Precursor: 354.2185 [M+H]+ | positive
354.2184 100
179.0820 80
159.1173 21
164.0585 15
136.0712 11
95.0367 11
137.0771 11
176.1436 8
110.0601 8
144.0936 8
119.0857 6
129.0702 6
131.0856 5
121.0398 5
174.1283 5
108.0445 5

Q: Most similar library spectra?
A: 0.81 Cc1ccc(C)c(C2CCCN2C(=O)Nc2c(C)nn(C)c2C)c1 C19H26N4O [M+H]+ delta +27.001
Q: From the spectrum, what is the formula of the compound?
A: C21H27N3O2
Q: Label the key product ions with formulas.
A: 179.0820 C9H11N2O2+, 176.1436 C12H18N+, 164.0585 C8H8N2O2+, 159.1173 C12H15+, 95.0367 C5H5NO+
Q: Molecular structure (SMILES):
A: COc1cnccc1C(C)NC(=O)N1CCCC1c1c(C)cccc1C
Q: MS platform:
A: Bruker timsTOF Pro 2
Q: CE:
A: stepped 20/40/60 eV
Q: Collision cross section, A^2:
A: 190.3
